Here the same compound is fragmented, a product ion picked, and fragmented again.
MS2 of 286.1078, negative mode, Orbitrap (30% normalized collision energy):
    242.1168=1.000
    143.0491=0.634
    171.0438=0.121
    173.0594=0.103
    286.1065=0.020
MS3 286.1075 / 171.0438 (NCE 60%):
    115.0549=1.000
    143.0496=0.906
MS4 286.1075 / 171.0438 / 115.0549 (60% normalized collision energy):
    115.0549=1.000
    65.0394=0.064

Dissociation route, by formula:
C16H16NO4-, minus C5H9NO2 gives C11H7O2-, minus C2O2 gives C9H7-
{"adduct": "[M-H]-", "formula": "C16H17NO4", "smiles": "CC(C)C(NC(=O)c1cc2ccccc2cc1O)C(=O)O"}
